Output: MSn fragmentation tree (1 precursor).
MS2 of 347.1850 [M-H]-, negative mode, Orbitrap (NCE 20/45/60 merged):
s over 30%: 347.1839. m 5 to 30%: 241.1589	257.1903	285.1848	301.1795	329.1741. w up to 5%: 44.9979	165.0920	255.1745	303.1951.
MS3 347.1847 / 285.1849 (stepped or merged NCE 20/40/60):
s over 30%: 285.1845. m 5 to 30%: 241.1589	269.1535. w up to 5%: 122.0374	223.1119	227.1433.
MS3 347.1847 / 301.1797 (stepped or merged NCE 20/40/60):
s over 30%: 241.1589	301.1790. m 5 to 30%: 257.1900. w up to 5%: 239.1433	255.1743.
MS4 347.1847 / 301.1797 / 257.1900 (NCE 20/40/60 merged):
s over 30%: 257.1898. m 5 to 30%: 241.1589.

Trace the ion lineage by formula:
C20H27O5-, minus CH2O3 gives C19H25O2-
C20H27O5-, minus CH2O2 gives C19H25O3-, minus CO2 gives C18H25O-
Provide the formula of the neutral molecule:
C20H28O5
Compound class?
Lipids and lipid-like molecules > Prenol lipids > Terpene lactones
Proposed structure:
C=C1CC2(C(=O)O)CC1CCC2C1(C)CCCC2(C)C(=O)OC(O)C21
